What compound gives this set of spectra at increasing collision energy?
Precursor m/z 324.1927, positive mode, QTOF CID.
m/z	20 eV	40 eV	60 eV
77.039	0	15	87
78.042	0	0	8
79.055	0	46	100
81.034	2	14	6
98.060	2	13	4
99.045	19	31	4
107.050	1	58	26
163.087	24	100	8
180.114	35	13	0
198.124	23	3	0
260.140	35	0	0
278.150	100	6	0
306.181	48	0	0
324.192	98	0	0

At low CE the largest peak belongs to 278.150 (C14H20N3O3+); by high CE, 79.055 (C6H7+) is largest.
{"adduct": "[M+H]+", "fragments": "306.181 C16H24N3O3+, 278.150 C14H20N3O3+, 260.140 C14H18N3O2+, 198.124 C9H16N3O2+, 180.114 C9H14N3O+, 163.087 C9H11N2O+, 107.050 C7H7O+, 99.045 C5H7O2+", "formula": "C16H25N3O4", "smiles": "C1(CNC(=O)C2CC(OCC)C2)CC(c2nc(C)no2)CC1O"}
